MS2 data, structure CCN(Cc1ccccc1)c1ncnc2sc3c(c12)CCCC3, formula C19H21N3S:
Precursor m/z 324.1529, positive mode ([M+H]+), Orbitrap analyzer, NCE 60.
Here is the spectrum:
91.0539 / 100.0
160.0213 / 2.8
179.0636 / 14.6
204.0590 / 8.8
205.0800 / 2.9
218.0747 / 8.4
232.0904 / 32.0
233.0982 / 3.4
